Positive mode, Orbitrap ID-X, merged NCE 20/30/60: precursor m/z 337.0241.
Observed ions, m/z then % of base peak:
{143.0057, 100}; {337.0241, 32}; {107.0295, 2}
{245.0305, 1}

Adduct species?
[M+H]+
Neutral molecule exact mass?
336.0169
Which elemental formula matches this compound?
C12H14ClFN2O2S2
Main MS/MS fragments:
143.0057 C7H5ClF+
Deduced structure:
S(=O)(=O)(CC)N1CCN=C1SCc1c(F)cccc1Cl
